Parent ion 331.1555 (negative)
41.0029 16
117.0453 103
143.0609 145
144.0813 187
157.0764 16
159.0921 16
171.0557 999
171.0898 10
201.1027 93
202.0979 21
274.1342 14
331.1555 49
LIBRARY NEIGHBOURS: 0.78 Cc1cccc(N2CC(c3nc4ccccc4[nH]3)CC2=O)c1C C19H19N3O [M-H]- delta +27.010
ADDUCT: [M-H]-
NEUTRAL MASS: 332.1637
FORMULA: C20H20N4O
PRECURSOR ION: C20H19N4O-
FRAGMENTS: 201.1027 C12H13N2O-, 171.0557 C10H7N2O-, 144.0813 C10H10N-, 143.0609 C9H7N2-, 117.0453 C7H5N2-
SMILES: c1ccc(C(C)N(C)C(=O)CCc2[nH]nc3ccccc23)cc1C#N
INSTRUMENT: Orbitrap ID-X
COLLISION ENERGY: 30% (normalized)
